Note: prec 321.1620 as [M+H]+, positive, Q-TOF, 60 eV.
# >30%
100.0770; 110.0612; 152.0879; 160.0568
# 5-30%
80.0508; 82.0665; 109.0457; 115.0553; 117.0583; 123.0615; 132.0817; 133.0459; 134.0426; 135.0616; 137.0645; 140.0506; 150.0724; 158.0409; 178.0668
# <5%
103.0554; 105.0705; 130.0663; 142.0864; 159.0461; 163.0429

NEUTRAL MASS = 320.1536
PRECURSOR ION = C17H22FN2O3+
FRAGMENTS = 160.0568 C10H7FN+, 152.0879 C9H11FN+, 135.0616 C9H8F+, 134.0426 C8H5FN+, 133.0459 C9H6F+, 123.0615 C8H8F+, 100.0770 C5H10NO+, 82.0665 C5H8N+
DIAGNOSTIC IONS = 109.0457 = fluorobenzyl
FORMULA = C17H21FN2O3
RDBE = 8
GROUPS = amide; alcohol; benzene ring; piperidine; aryl fluoride
SMILES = O=C(C)N1CCCC(O)(C(=O)N2CCc3cccc(F)c3C2)C1
